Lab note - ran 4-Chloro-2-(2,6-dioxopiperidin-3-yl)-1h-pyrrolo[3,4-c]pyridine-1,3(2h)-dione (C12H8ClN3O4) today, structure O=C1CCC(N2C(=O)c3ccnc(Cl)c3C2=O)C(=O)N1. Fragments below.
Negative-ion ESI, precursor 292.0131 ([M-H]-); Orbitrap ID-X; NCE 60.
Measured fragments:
- MAJOR (>30%): 180.980
- MODERATE (5-30%): 41.998 [CNO-],159.019
